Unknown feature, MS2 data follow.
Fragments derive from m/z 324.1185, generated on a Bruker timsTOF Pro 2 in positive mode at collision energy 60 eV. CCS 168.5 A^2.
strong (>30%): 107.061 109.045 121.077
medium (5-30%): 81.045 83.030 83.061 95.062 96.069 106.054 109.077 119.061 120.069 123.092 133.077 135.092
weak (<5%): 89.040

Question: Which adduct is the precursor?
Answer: [M+H]+
Question: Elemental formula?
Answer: C15H18FN3O2S
Question: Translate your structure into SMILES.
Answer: Cc1cc(F)ccc1S(=O)(=O)N1CCCC1c1nccn1C
Question: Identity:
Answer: 2-[1-(4-fluoro-2-methylbenzenesulfonyl)pyrrolidin-2-yl]-1-methyl-1H-imidazole
